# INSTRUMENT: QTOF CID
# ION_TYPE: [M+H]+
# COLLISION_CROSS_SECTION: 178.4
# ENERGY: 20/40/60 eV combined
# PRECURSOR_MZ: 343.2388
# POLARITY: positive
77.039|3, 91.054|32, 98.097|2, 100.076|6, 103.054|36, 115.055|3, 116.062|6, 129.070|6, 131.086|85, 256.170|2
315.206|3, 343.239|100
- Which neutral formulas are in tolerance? C16H33F3N2S (-0.4 ppm), C21H30N2O2 (+2.3 ppm), C15H32F2N2O4 (-4.4 ppm); 21 CHNOPSFCl formulas within 10 ppm
- Identify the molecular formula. C21H30N2O2
- Product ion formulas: 131.086 C10H11+; 129.070 C10H9+; 116.062 C9H8+; 103.054 C8H7+; 91.054 C7H7+
- How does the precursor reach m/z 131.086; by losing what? C11H20N2O2
- double_bond_equivalents: 8
- Structural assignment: O=C(N1CCCC(CN2CCOCC2)C1)C1(c2ccccc2)CCC1
